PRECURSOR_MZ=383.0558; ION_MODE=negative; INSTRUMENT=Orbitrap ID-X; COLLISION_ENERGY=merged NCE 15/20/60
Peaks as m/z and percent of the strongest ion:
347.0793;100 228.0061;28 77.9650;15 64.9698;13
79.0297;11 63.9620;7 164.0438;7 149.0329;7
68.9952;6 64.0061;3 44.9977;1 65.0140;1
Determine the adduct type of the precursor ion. [M+Cl]-. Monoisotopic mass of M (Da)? 348.0868. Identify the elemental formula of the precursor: C13H15ClF3N4O2S-. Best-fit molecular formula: C13H15F3N4O2S. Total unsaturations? 7. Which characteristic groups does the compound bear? sulfonamide; pyridine; pyrazole; trifluoromethyl. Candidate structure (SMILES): c1(C(F)(F)F)cc(S(=O)(=O)NCCCc2ccccn2)n(C)n1.
